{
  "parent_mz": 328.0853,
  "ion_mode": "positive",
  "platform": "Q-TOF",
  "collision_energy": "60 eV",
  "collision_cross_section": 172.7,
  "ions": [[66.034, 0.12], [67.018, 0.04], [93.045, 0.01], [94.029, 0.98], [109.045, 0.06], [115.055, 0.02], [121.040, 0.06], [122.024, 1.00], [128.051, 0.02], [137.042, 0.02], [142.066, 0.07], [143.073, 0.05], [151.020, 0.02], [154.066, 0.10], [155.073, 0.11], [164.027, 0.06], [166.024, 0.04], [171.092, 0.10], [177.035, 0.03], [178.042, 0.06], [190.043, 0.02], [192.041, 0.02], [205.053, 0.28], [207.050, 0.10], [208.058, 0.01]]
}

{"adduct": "[M+H]+", "formula": "C17H14ClN3O2", "smiles": "O=C(c1cccnc1O)N1CCn2c(cc3ccc(Cl)cc32)C1"}
